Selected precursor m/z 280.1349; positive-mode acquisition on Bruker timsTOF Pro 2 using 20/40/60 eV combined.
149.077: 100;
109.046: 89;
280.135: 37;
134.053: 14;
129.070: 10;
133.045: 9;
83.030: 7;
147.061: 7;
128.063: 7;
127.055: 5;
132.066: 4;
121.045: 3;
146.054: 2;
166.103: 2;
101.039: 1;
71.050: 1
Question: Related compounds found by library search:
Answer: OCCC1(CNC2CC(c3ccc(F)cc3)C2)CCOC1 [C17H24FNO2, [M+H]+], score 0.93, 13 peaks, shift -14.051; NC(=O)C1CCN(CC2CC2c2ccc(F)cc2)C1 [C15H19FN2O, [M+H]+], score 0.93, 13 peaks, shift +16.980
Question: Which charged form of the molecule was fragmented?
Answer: [M+H]+
Question: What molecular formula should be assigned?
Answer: C15H18FNO3
Question: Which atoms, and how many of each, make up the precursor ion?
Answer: C15H19FNO3+
Question: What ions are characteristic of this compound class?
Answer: 109.046 = fluorobenzyl
Question: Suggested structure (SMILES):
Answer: O=C(NC1CC(c2ccccc2F)C1)C1(O)CCOC1
